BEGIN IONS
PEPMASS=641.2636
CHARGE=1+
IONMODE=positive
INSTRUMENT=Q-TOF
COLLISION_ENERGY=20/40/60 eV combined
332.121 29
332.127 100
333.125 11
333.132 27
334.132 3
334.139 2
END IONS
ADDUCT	[2M+Na]+
FORMULA	C19H19NO3
PRECURSOR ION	C38H38N2NaO6+
